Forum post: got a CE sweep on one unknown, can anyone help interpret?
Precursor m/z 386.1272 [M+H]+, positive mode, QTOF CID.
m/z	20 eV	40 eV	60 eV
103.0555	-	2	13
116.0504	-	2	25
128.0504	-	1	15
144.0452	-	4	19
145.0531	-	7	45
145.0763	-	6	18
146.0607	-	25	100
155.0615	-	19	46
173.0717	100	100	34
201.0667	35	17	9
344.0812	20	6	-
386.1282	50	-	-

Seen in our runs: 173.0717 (C10H9N2O+) tops the low-energy scan, 146.0607 (C9H8NO+) tops the high-energy scan.
fragments	344.0812 C17H15ClN3O3+; 201.0667 C11H9N2O2+; 173.0717 C10H9N2O+; 146.0607 C9H8NO+; 145.0763 C9H9N2+; 144.0452 C9H6NO+; 128.0504 C9H6N+; 103.0555 C8H7+
formula	C20H20ClN3O3
smiles	CC(C)Oc1ccc(NC(=O)Cc2nn(C)c(=O)c3ccccc23)cc1Cl
